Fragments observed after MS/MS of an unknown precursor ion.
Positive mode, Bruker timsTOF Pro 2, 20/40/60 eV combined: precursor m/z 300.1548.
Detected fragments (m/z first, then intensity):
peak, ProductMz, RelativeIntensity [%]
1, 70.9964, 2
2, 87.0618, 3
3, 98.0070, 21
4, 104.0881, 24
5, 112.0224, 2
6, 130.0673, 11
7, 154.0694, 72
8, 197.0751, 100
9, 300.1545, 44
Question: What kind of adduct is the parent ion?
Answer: [M+H]+
Question: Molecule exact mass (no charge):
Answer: 299.1468
Question: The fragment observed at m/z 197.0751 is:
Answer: C9H13N2OS+
Question: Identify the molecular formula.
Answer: C14H22FN3OS
Question: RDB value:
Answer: 5
Question: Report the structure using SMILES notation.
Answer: C1CCN(C(=O)NCc2csc(C(C)(C)C)n2)C1CF
